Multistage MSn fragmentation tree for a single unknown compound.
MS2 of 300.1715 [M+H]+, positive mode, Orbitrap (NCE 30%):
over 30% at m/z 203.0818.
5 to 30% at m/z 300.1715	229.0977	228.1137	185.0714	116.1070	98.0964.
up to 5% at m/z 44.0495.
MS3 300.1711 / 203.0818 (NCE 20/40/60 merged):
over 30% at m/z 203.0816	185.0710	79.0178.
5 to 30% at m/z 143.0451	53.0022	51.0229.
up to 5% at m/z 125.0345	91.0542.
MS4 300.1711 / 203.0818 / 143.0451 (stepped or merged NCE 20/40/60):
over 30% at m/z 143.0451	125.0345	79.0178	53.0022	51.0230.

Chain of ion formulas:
C17H22N3O2+, minus C6H11N gives C11H11N2O2+
formula: C17H21N3O2
smiles: CCC1CN(C(=O)c2cc(Cc3ccccc3)[nH]n2)CCO1
